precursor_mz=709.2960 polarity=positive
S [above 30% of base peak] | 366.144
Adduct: [2M+Na]+
Neutral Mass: 343.1532
Formula: C18H21N3O4
Instrument: Bruker timsTOF Pro 2
Collision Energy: 20 eV
Ccs: 265.3
